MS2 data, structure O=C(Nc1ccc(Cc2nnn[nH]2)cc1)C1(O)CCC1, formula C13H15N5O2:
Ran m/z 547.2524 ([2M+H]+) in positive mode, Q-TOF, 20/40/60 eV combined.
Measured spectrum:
(274.1308 100), (256.1199 8), (228.1146 10), (204.1029 19), (186.0920 35), (176.0935 7), (106.0660 19)
Collision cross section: 229.7
